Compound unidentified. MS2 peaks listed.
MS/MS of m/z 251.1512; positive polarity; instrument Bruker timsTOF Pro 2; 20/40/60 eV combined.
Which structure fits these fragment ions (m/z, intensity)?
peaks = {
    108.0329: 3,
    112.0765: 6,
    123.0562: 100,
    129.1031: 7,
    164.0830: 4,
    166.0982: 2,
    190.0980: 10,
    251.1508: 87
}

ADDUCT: [M+H]+
FORMULA: C12H18N4O2
SMILES: CCc1cc(C(=O)N2CCOC3CNCC32)n[nH]1
